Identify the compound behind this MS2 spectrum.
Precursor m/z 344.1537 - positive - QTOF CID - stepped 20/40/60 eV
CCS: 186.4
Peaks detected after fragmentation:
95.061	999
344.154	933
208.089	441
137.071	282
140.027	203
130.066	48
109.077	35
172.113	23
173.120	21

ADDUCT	[M+H]+
NEUTRAL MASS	343.1451
PRECURSOR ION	C19H23ClN3O+
FRAGMENTS	208.089 C12H15ClN+, 140.027 C7H7ClN+, 137.071 C7H9N2O+, 130.066 C9H8N+, 109.077 C6H9N2+, 95.061 C5H7N2+
FORMULA	C19H22ClN3O
RDBE	10
GROUPS	amide; benzene ring; pyrazole; aryl chloride
SMILES	Cn1cc(CCC(=O)N2CC3(CCCC3)c3cccc(Cl)c32)cn1
